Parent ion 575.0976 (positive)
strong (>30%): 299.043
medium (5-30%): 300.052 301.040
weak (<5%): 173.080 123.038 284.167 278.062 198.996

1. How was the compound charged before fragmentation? [2M+Na]+
2. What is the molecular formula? C11H11F3N2OS
3. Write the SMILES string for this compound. O=C(NC12CCCC1C2)c1ncsc1C(F)(F)F
4. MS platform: Bruker timsTOF Pro 2
5. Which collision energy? 40 eV
6. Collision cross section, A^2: 222.2
